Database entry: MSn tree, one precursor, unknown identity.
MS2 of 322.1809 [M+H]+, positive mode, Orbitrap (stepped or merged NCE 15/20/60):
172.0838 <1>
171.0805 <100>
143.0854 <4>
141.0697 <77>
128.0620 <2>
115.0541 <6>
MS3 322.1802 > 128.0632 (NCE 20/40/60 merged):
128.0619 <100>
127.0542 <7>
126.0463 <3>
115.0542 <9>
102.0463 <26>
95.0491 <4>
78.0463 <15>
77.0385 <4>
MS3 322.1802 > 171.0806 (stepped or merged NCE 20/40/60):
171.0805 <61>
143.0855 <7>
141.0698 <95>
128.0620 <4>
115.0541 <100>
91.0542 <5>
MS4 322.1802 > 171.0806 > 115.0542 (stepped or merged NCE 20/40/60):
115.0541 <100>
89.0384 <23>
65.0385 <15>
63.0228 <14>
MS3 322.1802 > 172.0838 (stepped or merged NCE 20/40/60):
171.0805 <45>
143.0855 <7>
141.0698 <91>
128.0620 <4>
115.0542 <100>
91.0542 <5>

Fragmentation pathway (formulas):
C21H24NO2+ -(C9H13NO)-> C12H11O+ -(C3H4O)-> C9H7+
formula	C21H23NO2
smiles	COc1ccc(CCNCc2c(OC)ccc3ccccc23)cc1
